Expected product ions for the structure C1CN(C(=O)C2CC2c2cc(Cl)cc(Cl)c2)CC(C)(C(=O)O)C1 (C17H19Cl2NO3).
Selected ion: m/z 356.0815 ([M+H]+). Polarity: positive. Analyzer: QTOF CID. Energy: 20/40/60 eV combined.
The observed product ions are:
data <- data.frame(mz_array = c(98.097, 115.055, 149.016, 150.023, 178.019, 310.077, 338.072, 356.083),
  intensity_array = c(95, 40, 32, 42, 64, 100, 40, 41),
  ann = c("C6H12N+", "C9H7+", "C9H6Cl+", "C9H7Cl+", NA, "C16H18Cl2NO+", "C17H18Cl2NO2+", "C17H20Cl2NO3+"))
